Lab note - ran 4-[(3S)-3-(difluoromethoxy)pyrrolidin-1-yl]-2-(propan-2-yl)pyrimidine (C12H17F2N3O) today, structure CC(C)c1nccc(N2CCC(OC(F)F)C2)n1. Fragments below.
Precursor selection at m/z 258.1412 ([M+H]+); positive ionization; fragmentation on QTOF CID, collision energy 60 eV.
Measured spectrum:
81.0457 = 20%, 93.0575 = 10%, 94.0655 = 44%, 107.0609 = 9% "C6H7N2+", 120.0561 = 11% "C6H6N3+", 121.0765 = 26% "C7H9N2+", 134.0718 = 35% "C7H8N3+", 148.0872 = 22% "C8H10N3+", 150.1028 = 100% "C8H12N3+", 162.1032 = 7%, 174.1029 = 75% "C10H12N3+", 176.1182 = 8% "C10H14N3+", 190.1343 = 52% "C11H16N3+", 242.1108 = 24% "C11H14F2N3O+"
CCS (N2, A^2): 157.9
